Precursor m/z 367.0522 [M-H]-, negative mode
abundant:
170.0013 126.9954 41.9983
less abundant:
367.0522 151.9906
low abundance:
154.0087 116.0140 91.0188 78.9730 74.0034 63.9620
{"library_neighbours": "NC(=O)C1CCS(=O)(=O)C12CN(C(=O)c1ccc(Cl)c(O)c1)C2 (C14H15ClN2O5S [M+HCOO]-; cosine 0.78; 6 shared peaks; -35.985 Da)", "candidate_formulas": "C16H17ClN2O4S (-0.8 ppm), C11H18Cl2N6O2S (+1.6 ppm), C15H15ClFN4O2P (-2.8 ppm), C11H11F3N4O7 (+4.1 ppm), C22H12ClF3 (+4.1 ppm); 87 CHNOPSFCl formulas within 5 ppm", "formula": "C16H17ClN2O4S", "fragments": "170.0013 C7H5ClNO2-, 151.9906 C7H3ClNO-, 126.9954 C6H4ClO-, 116.0140 C7H2NO-, 41.9983 CNO-", "rdbe": "9", "class": "Benzenoids > Benzene and substituted derivatives > Benzenesulfonamides", "groups": "amide; methoxy; sulfonamide; benzene ring; aryl chloride", "smiles": "COc1ccc(Cl)cc1C(=O)NCCc1ccc(S(N)(=O)=O)cc1", "instrument": "Orbitrap ID-X, MSn scans merged into one pseudo-MS2", "collision_energy": "NCE 20/30/40/60 merged"}
